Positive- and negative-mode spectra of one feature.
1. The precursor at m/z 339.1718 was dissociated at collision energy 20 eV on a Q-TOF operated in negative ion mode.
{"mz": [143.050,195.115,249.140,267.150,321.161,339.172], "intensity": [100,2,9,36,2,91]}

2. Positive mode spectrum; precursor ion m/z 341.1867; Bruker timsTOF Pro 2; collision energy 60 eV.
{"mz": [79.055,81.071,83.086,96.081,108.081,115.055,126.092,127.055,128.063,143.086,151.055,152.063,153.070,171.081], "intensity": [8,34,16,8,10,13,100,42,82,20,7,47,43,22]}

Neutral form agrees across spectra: 340.1791 from 339.1718 as [M-H]-; 340.1794 from 341.1867 as [M+H]+.
Identify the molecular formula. C20H24N2O3. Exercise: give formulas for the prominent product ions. from the [M+H]+ precursor, 153.070 C12H9+; 152.063 C12H8+; 128.063 C10H8+; 127.055 C10H7+; 126.092 C7H12NO+. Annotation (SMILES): CC(Oc1cccc2ccccc12)C(=O)NC1CCCC(C(N)=O)C1. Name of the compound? 3-[2-(naphthalen-1-yloxy)propanamido]cyclohexane-1-carboxamide.
